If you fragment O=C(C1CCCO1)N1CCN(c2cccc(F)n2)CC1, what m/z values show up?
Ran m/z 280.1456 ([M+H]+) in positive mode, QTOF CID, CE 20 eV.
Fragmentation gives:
Product m/z    Abundance      Annotation
============================================
71.0504        11             C4H7O+
139.0674       6              C7H8FN2+
180.0937       4              C9H11FN3+
182.1093       100            C9H13FN3+
252.1517       15             C13H19FN3O+
262.1362       2              C14H17FN3O+
280.1463       97             C14H19FN3O2+
